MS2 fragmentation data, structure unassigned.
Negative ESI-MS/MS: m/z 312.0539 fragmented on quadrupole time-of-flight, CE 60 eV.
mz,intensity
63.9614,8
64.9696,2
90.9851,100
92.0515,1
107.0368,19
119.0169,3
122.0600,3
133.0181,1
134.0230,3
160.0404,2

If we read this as [M-H]-, the neutral should be 312.0539 + 1.0073 = 313.0612 Da.
Taking C13H15NO6S from the 61 candidates at 10 ppm (-2.7 ppm error, RDBE 7).
Reading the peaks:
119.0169 C4H7O2S-, loss of C9H7NO4
90.9851 C2H3O2S-, loss of C11H11NO4
63.9614 O2S-, loss of C13H14NO4
Substructure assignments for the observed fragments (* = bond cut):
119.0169 *C1CCCS1(=O)=O
90.9851 *CCS(*)(=O)=O
Pretty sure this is 4-(1,1-dioxo-1lambda6-thiolane-2-amido)-2-methoxybenzoic acid, C13H15NO6S, SMILES COc1cc(NC(=O)C2CCCS2(=O)=O)ccc1C(=O)O.
